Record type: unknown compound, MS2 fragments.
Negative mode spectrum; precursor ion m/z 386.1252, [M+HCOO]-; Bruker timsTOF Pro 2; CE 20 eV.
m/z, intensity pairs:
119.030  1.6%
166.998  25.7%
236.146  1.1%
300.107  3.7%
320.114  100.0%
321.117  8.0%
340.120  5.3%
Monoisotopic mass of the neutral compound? 341.1272
Formula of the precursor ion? C15H23F3NO5S-
Which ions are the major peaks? 340.120 C14H21F3NO3S-; 320.114 C14H20F2NO3S-; 166.998 C5H5F2O2S-
The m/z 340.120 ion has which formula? C14H21F3NO3S-
Neutral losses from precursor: CH2O2 (formic acid from the adduct) to 340.120
State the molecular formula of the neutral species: C14H22F3NO3S
Total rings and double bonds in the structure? 3
What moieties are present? amide, sulfone, trifluoromethyl
Canonical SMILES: CC1(C)C(CNC(=O)C2CS(=O)(=O)CC2C(F)(F)F)C1(C)C
